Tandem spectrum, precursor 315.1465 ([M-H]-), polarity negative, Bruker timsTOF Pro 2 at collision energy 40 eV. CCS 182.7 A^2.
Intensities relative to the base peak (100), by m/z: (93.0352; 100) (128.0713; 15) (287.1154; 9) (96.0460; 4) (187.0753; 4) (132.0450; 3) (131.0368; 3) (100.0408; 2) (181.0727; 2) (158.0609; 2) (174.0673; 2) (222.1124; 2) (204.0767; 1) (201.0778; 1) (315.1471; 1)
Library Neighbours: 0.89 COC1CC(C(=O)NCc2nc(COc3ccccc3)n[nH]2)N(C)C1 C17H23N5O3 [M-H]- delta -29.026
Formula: C16H20N4O3
Neutral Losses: C2H4 (ethylene) to 287.1154
Smiles: COC1(C(=O)NCc2nc(COc3ccccc3)n[nH]2)CCC1
